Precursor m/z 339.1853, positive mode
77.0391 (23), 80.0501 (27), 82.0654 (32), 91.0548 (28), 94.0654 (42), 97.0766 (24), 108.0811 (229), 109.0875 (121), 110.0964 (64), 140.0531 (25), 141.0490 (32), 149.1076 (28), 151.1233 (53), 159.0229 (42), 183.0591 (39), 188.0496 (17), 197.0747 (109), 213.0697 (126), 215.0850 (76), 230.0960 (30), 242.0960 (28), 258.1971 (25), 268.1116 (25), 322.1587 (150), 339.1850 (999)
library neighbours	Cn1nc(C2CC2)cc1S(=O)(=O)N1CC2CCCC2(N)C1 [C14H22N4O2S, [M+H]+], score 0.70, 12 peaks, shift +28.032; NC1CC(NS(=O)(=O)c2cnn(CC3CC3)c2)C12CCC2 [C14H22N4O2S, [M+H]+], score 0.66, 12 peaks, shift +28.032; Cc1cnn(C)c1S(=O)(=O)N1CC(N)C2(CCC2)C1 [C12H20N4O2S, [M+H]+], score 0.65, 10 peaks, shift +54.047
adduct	[M+H]+
neutral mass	338.1776
formula	C16H26N4O2S
precursor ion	C16H27N4O2S+
smiles	CCc1nc(S(=O)(=O)N2CCC3CCC32CN)cn1CC1CC1
instrument	Bruker timsTOF Pro 2
collision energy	stepped 20/40/60 eV
ccs	181.0
